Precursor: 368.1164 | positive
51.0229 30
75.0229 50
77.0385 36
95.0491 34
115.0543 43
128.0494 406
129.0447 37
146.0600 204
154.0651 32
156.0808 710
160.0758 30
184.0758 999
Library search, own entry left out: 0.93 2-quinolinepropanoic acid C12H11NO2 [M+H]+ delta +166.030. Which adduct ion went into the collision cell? [M+H]+. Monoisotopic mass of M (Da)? 367.1088. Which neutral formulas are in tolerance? C20H18ClN3O2 (+1.0 ppm), C11H19F5N3O3P (+1.9 ppm), C12H24F3NO4S2 (-2.1 ppm), C10H19ClFN9OS (-4.0 ppm); 53 CHNOPSFCl formulas within 5 ppm. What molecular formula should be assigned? C20H18ClN3O2. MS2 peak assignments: 184.0758 C12H10NO+, 156.0808 C11H10N+, 129.0447 C8H5N2+, 128.0494 C9H6N+, 75.0229 C6H3+. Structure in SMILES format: O=C(CCc1ccc2ccccc2n1)NCC(=O)Nc1ccc(Cl)cc1. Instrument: Orbitrap ID-X, MSn scans merged into one pseudo-MS2. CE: merged NCE 20/30/40/60.
